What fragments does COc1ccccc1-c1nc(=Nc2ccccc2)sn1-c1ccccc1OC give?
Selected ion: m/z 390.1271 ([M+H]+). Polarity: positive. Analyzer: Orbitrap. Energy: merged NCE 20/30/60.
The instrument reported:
S (over 30%): 267.0593 [C15H11N2OS+]	240.1023	107.0491 [C7H7O+]
M (5 to 30%): 390.1275 [C22H20N3O2S+]	225.0789	196.0759	134.0601	132.0446	120.0444	118.0413	91.0542 [C7H7+]
W (up to 5%): 239.0641	224.0712	212.0534	197.0838	121.0650	119.0492	104.0497	95.0491 [C6H7O+]	79.0543 [C6H7+]
